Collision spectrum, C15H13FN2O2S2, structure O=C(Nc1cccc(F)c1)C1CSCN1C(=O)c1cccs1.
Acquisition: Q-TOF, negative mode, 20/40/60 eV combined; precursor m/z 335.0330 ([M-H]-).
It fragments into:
82.995(12%) C4H3S-;
84.975(25%) C3HOS-;
110.041(40%) C6H5FN-;
169.975(11%);
196.024(100%) C9H7FNOS-;
205.042(29%) C10H6FN2O2-;
289.046(42%) C14H10FN2O2S-;
335.032(91%) C15H12FN2O2S2-
